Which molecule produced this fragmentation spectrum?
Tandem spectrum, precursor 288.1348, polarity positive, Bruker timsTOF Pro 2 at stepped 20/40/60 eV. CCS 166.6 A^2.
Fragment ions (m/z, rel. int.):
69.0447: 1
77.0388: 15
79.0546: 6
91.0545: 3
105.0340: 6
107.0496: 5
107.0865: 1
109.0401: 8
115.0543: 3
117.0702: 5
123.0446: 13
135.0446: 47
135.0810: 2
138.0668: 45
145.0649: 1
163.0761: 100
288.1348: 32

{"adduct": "[M+H]+", "neutral_mass": "287.1270", "precursor_ion": "C15H18N3O3+", "fragments": "163.0761 C10H11O2+, 138.0668 C6H8N3O+, 135.0446 C8H7O2+, 123.0446 C7H7O2+, 109.0401 C5H5N2O+, 105.0340 C7H5O+, 79.0546 C6H7+, 77.0388 C6H5+", "diagnostic_ions": "107.0496 = hydroxybenzyl; 91.0545 = benzyl/tropylium; 77.0388 = phenyl", "formula": "C15H17N3O3", "rdbe": "9", "groups": "methoxy, benzene ring, pyrimidine", "smiles": "COc1ccnc(NCc2ccc3c(c2)OCCCO3)n1"}
